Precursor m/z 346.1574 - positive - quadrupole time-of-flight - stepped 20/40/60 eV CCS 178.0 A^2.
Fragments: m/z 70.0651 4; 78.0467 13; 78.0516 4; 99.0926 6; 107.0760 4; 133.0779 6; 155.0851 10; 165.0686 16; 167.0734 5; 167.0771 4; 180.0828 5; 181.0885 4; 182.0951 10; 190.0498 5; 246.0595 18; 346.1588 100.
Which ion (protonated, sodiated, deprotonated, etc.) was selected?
[M+H]+
What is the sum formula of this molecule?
C18H23N3O2S
Write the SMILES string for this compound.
CN1CCN(Cc2cccc(NS(=O)(=O)c3ccccc3)c2)CC1
Substance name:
N-{3-[(4-methylpiperazin-1-yl)methyl]phenyl}benzenesulfonamide
